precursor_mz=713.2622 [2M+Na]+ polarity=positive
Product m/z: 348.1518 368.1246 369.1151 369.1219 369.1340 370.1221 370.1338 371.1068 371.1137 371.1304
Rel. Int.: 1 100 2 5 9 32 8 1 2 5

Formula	C17H20ClN5O
Precursor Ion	C34H40Cl2N10NaO2+
Fragments	368.1246 C17H20ClN5NaO+
Rdbe	10
Instrument	Bruker timsTOF Pro 2
Collision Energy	20 eV
Ccs	261.2
